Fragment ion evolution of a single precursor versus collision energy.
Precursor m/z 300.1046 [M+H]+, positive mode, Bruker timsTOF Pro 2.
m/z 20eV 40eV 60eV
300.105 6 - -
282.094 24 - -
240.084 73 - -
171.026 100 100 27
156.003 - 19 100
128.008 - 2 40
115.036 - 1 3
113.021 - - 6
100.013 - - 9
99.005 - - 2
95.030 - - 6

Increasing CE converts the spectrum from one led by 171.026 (C8H5F2O2+) to one led by 156.003 (C7H2F2O2+).
fragments: 282.094 C14H14F2NO3+, 240.084 C12H12F2NO2+, 171.026 C8H5F2O2+, 156.003 C7H2F2O2+, 128.008 C6H2F2O+
formula: C14H15F2NO4
smiles: COc1c(F)ccc(F)c1C(=O)N1CCCC1CC(=O)O
